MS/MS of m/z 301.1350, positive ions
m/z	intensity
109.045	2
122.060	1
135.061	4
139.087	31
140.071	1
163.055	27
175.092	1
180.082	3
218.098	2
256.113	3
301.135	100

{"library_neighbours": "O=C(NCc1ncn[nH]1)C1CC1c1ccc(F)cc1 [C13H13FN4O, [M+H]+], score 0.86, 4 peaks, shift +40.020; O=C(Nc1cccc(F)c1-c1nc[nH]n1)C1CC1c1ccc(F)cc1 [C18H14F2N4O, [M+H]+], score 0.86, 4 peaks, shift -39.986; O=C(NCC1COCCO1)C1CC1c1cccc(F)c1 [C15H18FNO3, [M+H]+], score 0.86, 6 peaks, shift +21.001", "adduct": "[M+H]+", "neutral_mass": "300.1274", "formula": "C17H17FN2O2", "fragments": "180.082 C10H11FNO+, 163.055 C10H8FO+, 139.087 C7H11N2O+, 135.061 C9H8F+", "groups": "amide; benzene ring; aryl fluoride", "smiles": "O=C(Nc1noc2c1CCCC2)C1CC1c1ccc(F)cc1", "name": "2-(4-fluorophenyl)-N-(4,5,6,7-tetrahydro-1,2-benzoxazol-3-yl)cyclopropane-1-carboxamide", "instrument": "Orbitrap ID-X", "collision_energy": "15% (normalized)"}
